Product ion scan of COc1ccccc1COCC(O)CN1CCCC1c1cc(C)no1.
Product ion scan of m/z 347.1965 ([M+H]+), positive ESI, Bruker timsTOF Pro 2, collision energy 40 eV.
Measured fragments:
high (over 30%): 91.054 [C7H7+]; 121.065 [C8H9O+]; 144.102 [C7H14NO2+]. mid (5 to 30%): 84.081 [C5H10N+]; 93.070 [C7H9+]. low (up to 5%): 70.065 [C4H8N+].
CCS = 176.0
